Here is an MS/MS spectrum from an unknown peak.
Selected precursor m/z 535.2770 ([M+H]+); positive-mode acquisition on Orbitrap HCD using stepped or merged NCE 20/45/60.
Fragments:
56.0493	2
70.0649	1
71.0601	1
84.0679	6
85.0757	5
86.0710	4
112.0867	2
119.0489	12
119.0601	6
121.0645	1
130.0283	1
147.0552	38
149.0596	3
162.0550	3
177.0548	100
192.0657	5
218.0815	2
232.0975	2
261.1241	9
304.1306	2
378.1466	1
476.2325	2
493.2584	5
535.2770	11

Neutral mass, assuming [M+H]+: 535.2770 - 1.0073 = 534.2697 Da.
Accurate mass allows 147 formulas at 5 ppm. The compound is C27H34N8O4 (-1.1 ppm, 15 rings plus double bonds).
MS2 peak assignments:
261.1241 C14H17N2O3+, loss of C13H18N6O
177.0548 C10H9O3+, loss of C17H26N8O
147.0552 C8H7N2O+, loss of C19H28N6O3
119.0489 C8H7O+, loss of C19H28N8O3
84.0679 C4H8N2+, loss of C23H27N6O4
Annotated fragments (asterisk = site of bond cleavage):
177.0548 *Cc1cc(C(*)=O)cc(C(=O)OC)c1
147.0552 *C(=O)c1ccc(C(=N)N)cc1
Hence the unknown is COC(=O)c1cc(CN2CCN(C(=N)N)CC2)cc(C(=O)N2CCN(C(=O)c3ccc(C(=N)N)cc3)CC2)c1, corresponding to C27H34N8O4.
